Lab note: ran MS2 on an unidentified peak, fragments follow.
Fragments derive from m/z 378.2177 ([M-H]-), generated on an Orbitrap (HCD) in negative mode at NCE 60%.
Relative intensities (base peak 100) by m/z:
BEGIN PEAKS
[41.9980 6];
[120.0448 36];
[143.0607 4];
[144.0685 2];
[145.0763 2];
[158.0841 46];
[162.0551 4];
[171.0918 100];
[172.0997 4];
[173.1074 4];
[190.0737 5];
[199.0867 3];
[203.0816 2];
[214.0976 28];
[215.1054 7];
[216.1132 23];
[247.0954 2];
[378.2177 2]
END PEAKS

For [M-H]- the neutral molecule weighs 378.2177 + 1.0073 = 379.2250.
19 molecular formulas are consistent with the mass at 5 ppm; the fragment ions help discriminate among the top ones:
C18H30ClN7 -0.4 ppm, 80%
C16H26FN9O +1.4 ppm, 95%
C23H29N3O2 -2.6 ppm, 99%
C19H25N9 +4.4 ppm, 58%
Fragments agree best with C23H29N3O2, which has 11 rings plus double bonds and a -2.6 ppm error.
Fragment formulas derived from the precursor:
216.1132 C12H14N3O-, loss of C11H14O
215.1054 C12H13N3O-, loss of C11H15O
214.0976 C12H12N3O-, loss of C11H16O
171.0918 C11H11N2-, loss of C12H17NO2
158.0841 C10H10N2-, loss of C13H18NO2
120.0448 C7H6NO-, loss of C16H22N2O
41.9980 CNO-, loss of C22H28N2O; cyanate
Matched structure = N-[(4-BUTOXYPHENYL)METHYL]-3-(2-ETHYL-1H-1,3-BENZODIAZOL-5-YL)PROPANAMIDE, C23H29N3O2, N(Cc1ccc(OCCCC)cc1)C(=O)CCc1ccc2nc(CC)[nH]c2c1
